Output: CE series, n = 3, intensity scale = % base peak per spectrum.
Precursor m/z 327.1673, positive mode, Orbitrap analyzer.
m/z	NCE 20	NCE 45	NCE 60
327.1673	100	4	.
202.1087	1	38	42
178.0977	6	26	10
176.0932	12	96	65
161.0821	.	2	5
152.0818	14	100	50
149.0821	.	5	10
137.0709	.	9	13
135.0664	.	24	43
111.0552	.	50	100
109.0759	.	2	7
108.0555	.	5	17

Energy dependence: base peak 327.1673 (C15H19N8O+) at low CE -> 111.0552 (C5H7N2O+) at high CE.
How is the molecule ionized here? [M+H]+. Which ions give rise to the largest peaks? 202.1087 C10H12N5+, 178.0977 C9H12N3O+, 176.0932 C8H10N5+, 152.0818 C7H10N3O+, 149.0821 C7H9N4+, 137.0709 C7H9N2O+, 135.0664 C6H7N4+, 111.0552 C5H7N2O+. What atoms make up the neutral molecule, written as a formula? C15H18N8O. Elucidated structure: COc1cc(N2CCN(c3nccn4c(C)nnc34)CC2)ncn1.
